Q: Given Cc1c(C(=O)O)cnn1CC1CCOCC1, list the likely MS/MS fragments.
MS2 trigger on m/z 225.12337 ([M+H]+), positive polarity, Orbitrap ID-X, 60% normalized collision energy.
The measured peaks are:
strong (>30%): 41.03842 [C3H5+] 43.01768 [C2H3O+] 53.03832 [C4H5+] 55.05396 [C4H7+] 69.06950 [C5H9+] 79.05386 [C6H7+] 81.06951 [C6H9+]
medium (5-30%): 43.05405 [C3H7+] 57.03323 [C3H5O+] 66.03351 [C4H4N+] 83.05999 [C4H7N2+] 99.08005 [C6H11O+]
